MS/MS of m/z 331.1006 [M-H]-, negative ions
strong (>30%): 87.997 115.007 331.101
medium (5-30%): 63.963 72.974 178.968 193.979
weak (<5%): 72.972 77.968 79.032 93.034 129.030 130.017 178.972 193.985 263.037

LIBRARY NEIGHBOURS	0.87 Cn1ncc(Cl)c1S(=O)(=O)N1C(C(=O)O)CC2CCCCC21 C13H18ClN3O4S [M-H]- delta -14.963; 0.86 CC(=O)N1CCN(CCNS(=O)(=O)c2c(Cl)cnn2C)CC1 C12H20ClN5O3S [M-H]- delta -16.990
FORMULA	C13H21ClN4O2S
FRAGMENTS	193.979 C4H5ClN3O2S-; 178.968 C4H4ClN2O2S-; 115.007 C4H4ClN2-; 63.963 O2S-
SMILES	Cn1ncc(Cl)c1S(=O)(=O)NC1CCN(C2CCCC2)C1
INSTRUMENT	Bruker timsTOF Pro 2
COLLISION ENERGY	40 eV
CCS	175.6
